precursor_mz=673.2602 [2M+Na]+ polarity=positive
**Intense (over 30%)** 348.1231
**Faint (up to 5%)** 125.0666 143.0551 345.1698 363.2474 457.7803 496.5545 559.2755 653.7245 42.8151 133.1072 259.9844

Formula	C16H23NO4S
Smiles	O=S(=O)(CCO)c1ccc(CNC2COC3(CCC3)C2)cc1
Instrument	Bruker timsTOF Pro 2
Collision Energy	40 eV
Ccs	276.5
